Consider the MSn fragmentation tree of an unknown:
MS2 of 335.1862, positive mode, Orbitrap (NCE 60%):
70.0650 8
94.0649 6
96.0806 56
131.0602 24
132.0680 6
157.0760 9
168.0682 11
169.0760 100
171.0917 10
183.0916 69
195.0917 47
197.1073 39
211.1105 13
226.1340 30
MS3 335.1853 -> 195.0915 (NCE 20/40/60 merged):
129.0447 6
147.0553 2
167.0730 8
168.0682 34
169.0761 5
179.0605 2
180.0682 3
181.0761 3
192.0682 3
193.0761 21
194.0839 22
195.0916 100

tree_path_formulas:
C20H23N4O+ -(C7H12N2O)-> C13H11N2+
How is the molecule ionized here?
[M+H]+
What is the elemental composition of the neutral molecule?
C20H22N4O
Structure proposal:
c1cnc2nc(C3CCN(Cc4cc(C5CC5)on4)CC3)ccc2c1
